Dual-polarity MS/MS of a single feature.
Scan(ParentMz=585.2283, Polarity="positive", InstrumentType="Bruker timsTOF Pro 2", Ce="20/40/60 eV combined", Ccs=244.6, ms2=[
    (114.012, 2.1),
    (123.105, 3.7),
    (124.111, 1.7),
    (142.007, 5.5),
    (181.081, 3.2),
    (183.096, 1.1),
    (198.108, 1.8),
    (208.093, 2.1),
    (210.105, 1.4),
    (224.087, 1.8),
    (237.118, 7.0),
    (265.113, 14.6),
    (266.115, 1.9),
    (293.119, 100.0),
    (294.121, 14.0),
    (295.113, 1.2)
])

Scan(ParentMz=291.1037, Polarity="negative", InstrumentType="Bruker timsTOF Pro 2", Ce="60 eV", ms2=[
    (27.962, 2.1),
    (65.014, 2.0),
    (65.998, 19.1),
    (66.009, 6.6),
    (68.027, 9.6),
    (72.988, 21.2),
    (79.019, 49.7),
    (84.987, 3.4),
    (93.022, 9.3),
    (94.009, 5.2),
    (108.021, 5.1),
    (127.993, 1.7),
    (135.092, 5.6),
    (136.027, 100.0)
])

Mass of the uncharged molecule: 292.1105 from 585.2283 as [2M+H]+, 292.1110 from 291.1037 as [M-H]-.
Q: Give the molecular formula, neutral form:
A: C12H16N6OS
Q: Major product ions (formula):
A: from the [M-H]- precursor, 93.022 C3HN4-, 84.987 C2HN2S-, 68.027 C2H2N3-, 66.009 C2N3-
Q: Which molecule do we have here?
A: N-[5-(cyclohexylmethyl)-1,3,4-thiadiazol-2-yl]-1H-1,2,3-triazole-4-carboxamide
Q: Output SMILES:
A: O=C(Nc1nnc(CC2CCCCC2)s1)c1c[nH]nn1
